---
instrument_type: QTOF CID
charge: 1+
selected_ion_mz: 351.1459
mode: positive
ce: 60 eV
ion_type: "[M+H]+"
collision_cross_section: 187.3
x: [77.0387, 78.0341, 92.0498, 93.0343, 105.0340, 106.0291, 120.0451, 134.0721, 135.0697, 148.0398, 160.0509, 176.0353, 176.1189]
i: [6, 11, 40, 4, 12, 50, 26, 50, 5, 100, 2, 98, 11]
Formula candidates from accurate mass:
C12H23F4N2O3P (+1.1 ppm), C19H18N4O3 (+2.1 ppm), C16H25ClF2N2S (-2.5 ppm), C14H19ClN8O (+4.5 ppm), C10H24ClFN4O6 (+5.1 ppm); 74 CHNOPSFCl formulas within 10 ppm
What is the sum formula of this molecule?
C19H18N4O3
Parent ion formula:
C19H19N4O3+
Fragment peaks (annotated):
176.0353 C9H6NO3+, 148.0398 C8H6NO2+, 134.0721 C7H8N3+, 120.0451 C7H6NO+, 106.0291 C6H4NO+, 105.0340 C7H5O+, 92.0498 C6H6N+, 78.0341 C5H4N+
Any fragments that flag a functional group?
105.0340 = benzoyl, 77.0387 = phenyl
Structure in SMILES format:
CCCn1c(NC(=O)c2ccc3c(c2)OCC(=O)N3)nc2ccccc21
